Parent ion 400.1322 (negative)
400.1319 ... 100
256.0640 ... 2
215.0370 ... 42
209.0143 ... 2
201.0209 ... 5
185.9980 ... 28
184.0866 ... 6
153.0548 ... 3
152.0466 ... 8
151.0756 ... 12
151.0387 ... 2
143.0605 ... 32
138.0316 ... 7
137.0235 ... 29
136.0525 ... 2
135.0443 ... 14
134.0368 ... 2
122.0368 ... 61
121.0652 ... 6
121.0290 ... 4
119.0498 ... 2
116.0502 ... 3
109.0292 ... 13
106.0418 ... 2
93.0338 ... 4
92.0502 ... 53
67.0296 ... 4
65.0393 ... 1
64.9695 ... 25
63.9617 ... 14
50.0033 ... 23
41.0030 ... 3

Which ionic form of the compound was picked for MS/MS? [M-H]-. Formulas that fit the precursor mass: C14H25ClF5NO4 (+0.6 ppm), C18H22F3N3O2S (+2.5 ppm), C20H23N3O4S (-3.6 ppm); 66 CHNOPSFCl formulas within 5 ppm. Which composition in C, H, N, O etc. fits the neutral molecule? C20H23N3O4S. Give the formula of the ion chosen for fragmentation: C20H22N3O4S-. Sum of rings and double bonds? 11. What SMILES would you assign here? n1ccn(-c2ccc(C(C)NS(=O)(=O)c3cc(OC)c(C)cc3OC)cc2)c1. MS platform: Orbitrap ID-X, MSn scans merged into one pseudo-MS2. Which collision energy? merged NCE 20/40/45/60.
